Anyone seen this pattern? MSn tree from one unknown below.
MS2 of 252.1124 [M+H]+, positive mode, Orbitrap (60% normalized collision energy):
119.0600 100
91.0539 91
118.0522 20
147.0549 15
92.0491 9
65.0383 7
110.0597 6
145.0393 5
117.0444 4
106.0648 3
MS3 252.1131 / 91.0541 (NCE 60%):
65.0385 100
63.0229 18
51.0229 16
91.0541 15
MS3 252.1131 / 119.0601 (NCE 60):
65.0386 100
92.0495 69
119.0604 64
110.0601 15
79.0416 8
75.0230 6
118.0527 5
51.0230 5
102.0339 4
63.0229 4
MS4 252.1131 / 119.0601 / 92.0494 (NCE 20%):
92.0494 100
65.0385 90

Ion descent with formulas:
C15H14N3O+, minus C8H7N3O gives C7H7+
C15H14N3O+, minus C8H7NO gives C7H7N2+, minus CHN gives C6H6N+
Which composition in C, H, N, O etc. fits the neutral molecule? C15H13N3O. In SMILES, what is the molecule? O=C(NCc1ccccc1)c1c[nH]c2ncccc12.
